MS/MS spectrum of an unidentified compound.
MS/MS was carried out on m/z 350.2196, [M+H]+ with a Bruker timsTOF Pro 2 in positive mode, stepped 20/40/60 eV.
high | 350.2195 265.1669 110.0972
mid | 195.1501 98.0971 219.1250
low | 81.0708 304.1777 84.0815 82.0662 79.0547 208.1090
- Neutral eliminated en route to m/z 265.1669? C4H7NO
- Neutral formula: C17H27N5O3
- Anyone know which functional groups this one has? ester, amide, tertiary amine, piperidine, pyrazole
- Structure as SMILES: CCOC(=O)c1c[nH]n(C2CCN(C(C)C(=O)NC3CC3)CC2)c1=N
